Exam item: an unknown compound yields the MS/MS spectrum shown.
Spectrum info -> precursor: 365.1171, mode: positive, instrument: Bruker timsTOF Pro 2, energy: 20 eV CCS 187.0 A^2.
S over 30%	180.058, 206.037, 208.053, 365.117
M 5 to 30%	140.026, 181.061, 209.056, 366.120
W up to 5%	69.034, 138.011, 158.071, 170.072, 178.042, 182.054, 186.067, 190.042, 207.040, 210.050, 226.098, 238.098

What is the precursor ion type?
[M+H]+
Elemental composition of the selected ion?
C20H18ClN4O+
Which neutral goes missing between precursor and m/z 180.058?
C10H7N3O
Formula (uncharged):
C20H17ClN4O
What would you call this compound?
4-{5-[1-(2-chlorophenyl)pyrrolidin-3-yl]-1,2,4-oxadiazol-3-yl}-1H-indole
Structure, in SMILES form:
[nH]1ccc2c(-c3noc(C4CCN(c5ccccc5Cl)C4)n3)cccc12
